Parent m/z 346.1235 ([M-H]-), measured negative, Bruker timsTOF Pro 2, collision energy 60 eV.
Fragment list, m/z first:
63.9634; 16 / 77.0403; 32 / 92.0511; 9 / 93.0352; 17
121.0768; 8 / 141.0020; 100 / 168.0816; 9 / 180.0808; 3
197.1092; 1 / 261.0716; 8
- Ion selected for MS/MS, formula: C17H20N3O3S-
- Which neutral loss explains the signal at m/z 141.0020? C11H15N3O
- What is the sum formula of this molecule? C17H21N3O3S
- DBE: 9
- Detected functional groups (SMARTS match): aniline nitrogen, sulfonamide, urea, benzene ring
- SMILES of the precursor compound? CCCNC(=O)NCc1ccccc1NS(=O)(=O)c1ccccc1
